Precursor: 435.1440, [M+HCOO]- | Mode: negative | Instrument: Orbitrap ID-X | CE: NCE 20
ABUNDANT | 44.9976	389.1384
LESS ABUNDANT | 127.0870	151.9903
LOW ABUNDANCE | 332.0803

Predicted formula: C19H23ClN4O3. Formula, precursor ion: C20H24ClN4O5-. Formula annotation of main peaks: 389.1384 C19H22ClN4O3-; 151.9903 C7H3ClNO-. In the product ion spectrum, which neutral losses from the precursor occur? CH2O2 (formic acid from the adduct) to 389.1384. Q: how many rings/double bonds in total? 10. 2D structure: CN(CC(=O)NC1CC1)C(=O)C1CCN(c2noc3ccc(Cl)cc23)CC1.
